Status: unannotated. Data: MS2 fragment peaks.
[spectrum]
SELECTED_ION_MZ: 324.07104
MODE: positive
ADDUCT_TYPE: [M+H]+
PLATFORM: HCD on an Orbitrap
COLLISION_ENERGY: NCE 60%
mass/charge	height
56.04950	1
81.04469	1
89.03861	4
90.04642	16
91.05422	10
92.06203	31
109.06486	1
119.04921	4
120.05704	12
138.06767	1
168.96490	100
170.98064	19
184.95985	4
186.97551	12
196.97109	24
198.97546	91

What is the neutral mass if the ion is [M+H]+? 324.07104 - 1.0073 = 323.0638 Da.
Elemental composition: C14H18BrN3O, +1.4 ppm, RDBE 7.
Subformula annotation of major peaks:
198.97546 C8H8BrO+, loss of C6H11N3
170.98064 C7H8Br+, loss of C7H11N3O
168.96490 C7H6Br+, loss of C7H13N3O
92.06203 C7H8+, loss of C7H11BrN3O
90.04642 C7H6+, loss of C7H13BrN3O
Identified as COc1ccc(Br)cc1CNCCCn1ccnc1 (molecular formula C14H18BrN3O).
